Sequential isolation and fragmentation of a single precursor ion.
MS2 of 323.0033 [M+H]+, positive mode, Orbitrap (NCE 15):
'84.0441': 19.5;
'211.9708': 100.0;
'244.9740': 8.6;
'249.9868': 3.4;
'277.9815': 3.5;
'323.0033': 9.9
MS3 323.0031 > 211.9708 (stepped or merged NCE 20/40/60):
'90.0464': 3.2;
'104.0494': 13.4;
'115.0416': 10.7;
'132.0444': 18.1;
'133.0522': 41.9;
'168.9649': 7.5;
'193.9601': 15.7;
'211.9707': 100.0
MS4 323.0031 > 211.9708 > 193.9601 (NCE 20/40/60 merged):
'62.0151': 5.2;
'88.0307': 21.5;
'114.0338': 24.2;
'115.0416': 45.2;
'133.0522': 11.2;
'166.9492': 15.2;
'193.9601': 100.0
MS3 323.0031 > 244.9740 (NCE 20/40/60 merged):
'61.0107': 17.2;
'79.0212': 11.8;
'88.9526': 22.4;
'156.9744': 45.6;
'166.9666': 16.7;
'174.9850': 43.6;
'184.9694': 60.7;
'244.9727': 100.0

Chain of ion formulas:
C13H12BrN2O3+ -(C5H5NO2)-> C8H7BrNO+ -(H2O)-> C8H5BrN+
Q: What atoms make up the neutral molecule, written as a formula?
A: C13H11BrN2O3
Q: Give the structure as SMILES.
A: O=C1CCC(N2Cc3c(Br)cccc3C2=O)C(=O)N1
